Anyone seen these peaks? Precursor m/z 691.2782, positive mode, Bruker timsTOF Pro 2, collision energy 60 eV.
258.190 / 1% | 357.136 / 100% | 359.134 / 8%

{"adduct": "[2M+Na]+", "formula": "C18H23ClN2O2"}
